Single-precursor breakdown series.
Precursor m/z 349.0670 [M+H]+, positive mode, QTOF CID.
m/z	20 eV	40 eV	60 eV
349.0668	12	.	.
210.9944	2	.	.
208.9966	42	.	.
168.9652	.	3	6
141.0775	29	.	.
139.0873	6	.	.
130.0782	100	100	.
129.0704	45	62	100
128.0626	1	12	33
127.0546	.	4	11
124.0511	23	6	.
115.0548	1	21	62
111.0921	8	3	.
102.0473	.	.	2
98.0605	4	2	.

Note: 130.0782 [C10H10+] is the top peak at low CE, replaced by 129.0704 [C10H9+] once the energy is high.
Base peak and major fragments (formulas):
208.9966 C10H10Br+; 141.0775 C5H9N4O+; 130.0782 C10H10+; 129.0704 C10H9+; 128.0626 C10H8+; 127.0546 C10H7+; 124.0511 C5H6N3O+; 115.0548 C9H7+
Identify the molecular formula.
C15H17BrN4O
In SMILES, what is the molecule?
C1C(NC(=O)c2nnn(C)c2C)CC1c1ccc(Br)cc1
